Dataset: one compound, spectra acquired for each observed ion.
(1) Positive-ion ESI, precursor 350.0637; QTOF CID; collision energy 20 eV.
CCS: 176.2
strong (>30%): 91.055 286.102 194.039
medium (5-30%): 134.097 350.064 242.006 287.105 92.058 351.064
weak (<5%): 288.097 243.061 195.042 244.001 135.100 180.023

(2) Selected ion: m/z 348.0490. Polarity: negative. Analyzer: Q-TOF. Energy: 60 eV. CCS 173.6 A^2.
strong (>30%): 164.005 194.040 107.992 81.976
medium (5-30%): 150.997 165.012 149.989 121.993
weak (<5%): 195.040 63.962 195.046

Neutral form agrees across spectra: 349.0564 from 350.0637 as [M+H]+; 349.0563 from 348.0490 as [M-H]-.
formula: C15H15N3O3S2
fragments: from the [M+H]+ precursor, 242.006 C8H8N3O2S2+, 194.039 C8H8N3OS+, 91.055 C7H7+
smiles: CN(Cc1nc2ccsc2c(=O)[nH]1)S(=O)(=O)Cc1ccccc1
